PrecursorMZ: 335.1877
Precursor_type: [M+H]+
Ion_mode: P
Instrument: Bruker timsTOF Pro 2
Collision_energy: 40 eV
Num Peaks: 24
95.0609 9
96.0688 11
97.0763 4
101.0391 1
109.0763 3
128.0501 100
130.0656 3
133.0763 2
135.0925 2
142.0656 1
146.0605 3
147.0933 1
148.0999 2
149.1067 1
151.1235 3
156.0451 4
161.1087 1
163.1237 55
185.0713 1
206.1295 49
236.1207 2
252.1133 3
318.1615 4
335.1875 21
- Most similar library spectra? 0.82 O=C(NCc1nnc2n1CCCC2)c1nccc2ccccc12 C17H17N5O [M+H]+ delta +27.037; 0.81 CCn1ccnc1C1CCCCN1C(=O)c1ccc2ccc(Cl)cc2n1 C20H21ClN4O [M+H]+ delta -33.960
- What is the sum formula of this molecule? C20H22N4O
- Which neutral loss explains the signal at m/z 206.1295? C9H7N
- What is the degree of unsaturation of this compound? 12
- Molecular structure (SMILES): Cn1ccnc1CC1CCN(C(=O)c2ccc3ccccc3n2)CC1
